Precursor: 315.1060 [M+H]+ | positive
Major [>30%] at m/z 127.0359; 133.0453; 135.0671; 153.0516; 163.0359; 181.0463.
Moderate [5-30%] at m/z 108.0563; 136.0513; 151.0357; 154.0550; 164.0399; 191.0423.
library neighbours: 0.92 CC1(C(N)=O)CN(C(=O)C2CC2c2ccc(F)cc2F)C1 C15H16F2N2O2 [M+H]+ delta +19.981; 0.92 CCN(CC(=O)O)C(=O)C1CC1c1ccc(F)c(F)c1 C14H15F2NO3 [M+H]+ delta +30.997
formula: C16H12F2N4O
fragments: 191.0423 C10H5F2N2+, 153.0516 C9H7F2+, 151.0357 C9H5F2+, 133.0453 C9H6F+, 127.0359 C7H5F2+
smiles: n1oc(C2CC2c2ccc(F)cc2F)nc1-c1ncncc1C
instrument: Bruker timsTOF Pro 2
collision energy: 40 eV
ccs: 174.2
